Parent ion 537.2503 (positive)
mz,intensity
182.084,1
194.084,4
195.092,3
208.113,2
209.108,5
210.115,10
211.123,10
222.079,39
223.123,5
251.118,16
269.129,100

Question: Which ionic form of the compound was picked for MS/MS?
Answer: [2M+H]+
Question: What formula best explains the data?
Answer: C16H16N2O2
Question: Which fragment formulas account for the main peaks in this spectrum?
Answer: 269.129 C16H17N2O2+; 251.118 C16H15N2O+; 222.079 C14H10N2O+; 211.123 C14H15N2+; 210.115 C14H14N2+
Question: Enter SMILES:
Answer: CCn1c2ccccc2c2cc(NC(=O)CO)ccc21
Question: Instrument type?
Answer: Bruker timsTOF Pro 2
Question: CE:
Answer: stepped 20/40/60 eV
Question: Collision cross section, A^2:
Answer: 223.8
